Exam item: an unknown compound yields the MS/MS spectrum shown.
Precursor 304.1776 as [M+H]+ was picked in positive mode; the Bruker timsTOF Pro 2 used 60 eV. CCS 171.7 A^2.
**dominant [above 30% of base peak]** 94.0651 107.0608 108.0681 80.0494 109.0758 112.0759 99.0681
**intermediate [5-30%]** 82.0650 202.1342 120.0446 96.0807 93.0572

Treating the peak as [M+H]+ leaves a neutral of 304.1776 - 1.0073 = 303.1703 Da.
14 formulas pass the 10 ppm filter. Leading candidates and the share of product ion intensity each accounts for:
C15H21N5O2 +2.6 ppm, 100%
C10H22ClN9 +5.5 ppm, 96%
C10H19F2N9 -9.3 ppm, 96%
C10H22ClN9 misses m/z 202.1342; C15H21N5O2 gets it as C12H16N3+.
Formula C15H21N5O2 matches the most product ion signal (+2.6 ppm, 8 rings plus double bonds).
Top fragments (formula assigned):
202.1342 C12H16N3+, loss of C3H6N2O2
120.0446 C7H6NO+, loss of C8H16N4O
112.0759 C6H10NO+, loss of C9H12N4O
109.0758 C6H9N2+, loss of C9H13N3O2
108.0681 C6H8N2+, loss of C9H14N3O2
107.0608 C6H7N2+, loss of C9H15N3O2
94.0651 C6H8N+, loss of C9H14N4O2
82.0650 C5H8N+, loss of C10H14N4O2
80.0494 C5H6N+, loss of C10H16N4O2
Result: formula C15H21N5O2, SMILES n1oc(CC2(O)CCCN(Cc3ncc(C)cn3)C2)nc1C
